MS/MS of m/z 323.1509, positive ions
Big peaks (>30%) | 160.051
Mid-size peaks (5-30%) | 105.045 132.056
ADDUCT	[M+H]+
NEUTRAL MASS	322.1430
FORMULA	C18H18N4O2
GROUPS	amide, benzene ring, morpholine, pyrazole, pyrimidine
SMILES	Cc1nn2cccnc2c1C(=O)N1CCOC(c2ccccc2)C1
INSTRUMENT	Bruker timsTOF Pro 2
COLLISION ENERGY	40 eV
CCS	174.9
